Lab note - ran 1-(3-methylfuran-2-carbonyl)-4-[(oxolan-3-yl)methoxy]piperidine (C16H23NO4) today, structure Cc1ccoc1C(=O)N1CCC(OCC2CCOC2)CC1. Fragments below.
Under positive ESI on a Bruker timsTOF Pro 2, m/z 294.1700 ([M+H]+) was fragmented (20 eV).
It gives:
>30%: m/z 192.103, 294.171
5-30%: m/z 109.029, 110.061, 138.055
<5%: m/z 83.050, 212.129
CCS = 159.4
